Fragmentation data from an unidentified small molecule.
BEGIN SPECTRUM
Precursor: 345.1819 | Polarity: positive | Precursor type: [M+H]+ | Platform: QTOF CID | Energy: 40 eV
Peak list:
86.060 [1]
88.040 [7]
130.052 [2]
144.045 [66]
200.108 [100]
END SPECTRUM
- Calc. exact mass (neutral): 344.1736
- What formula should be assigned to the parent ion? C19H25N2O4+
- Suggest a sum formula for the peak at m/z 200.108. C13H14NO+
- What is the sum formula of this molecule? C19H24N2O4
- Elucidated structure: CC(C)Cn1cc(C(=O)N2CCOC(CC(=O)O)C2)c2ccccc21
